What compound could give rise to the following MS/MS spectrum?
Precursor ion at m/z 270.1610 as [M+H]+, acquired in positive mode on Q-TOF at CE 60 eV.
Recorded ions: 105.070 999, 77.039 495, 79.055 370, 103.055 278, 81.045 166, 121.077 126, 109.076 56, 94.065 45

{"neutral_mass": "269.1528", "precursor_ion": "C16H20N3O+", "formula": "C16H19N3O", "smiles": "Cc1cccc(CNC(=O)C2CCc3cncn3C2)c1"}
